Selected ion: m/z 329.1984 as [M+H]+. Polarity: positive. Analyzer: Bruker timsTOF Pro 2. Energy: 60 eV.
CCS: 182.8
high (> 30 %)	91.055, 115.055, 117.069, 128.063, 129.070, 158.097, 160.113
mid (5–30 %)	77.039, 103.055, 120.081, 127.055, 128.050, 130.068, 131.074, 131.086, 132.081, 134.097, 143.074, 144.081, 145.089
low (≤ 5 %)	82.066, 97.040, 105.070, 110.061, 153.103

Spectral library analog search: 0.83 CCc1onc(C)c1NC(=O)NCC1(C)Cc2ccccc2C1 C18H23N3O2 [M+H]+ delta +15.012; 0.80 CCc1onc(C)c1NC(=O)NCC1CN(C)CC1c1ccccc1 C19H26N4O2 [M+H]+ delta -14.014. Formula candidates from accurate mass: C13H27F3N4S (+0.8 ppm), C16H29N2O3P (-1.4 ppm), C18H24N4O2 (+3.6 ppm); 27 CHNOPSFCl formulas within 10 ppm. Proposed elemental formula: C18H24N4O2. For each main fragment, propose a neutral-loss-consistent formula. 160.113 C11H14N+; 128.063 C10H8+; 117.069 C9H9+; 115.055 C9H7+; 91.055 C7H7+. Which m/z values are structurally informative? 91.055 = benzyl/tropylium. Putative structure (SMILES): CCc1onc(C)c1NC(=O)NC1CCN(C)C1c1ccccc1. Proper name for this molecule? 3-(5-ethyl-3-methyl-1,2-oxazol-4-yl)-1-(1-methyl-2-phenylpyrrolidin-3-yl)urea.
